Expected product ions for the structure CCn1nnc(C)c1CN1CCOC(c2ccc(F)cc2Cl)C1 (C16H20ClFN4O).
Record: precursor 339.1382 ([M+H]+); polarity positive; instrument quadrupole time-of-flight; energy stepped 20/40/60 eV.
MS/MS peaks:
84.056 21
112.087 35
124.087 16
135.053 10
143.006 26
148.056 18
157.022 11
162.072 25
198.048 29
228.059 62
339.139 100
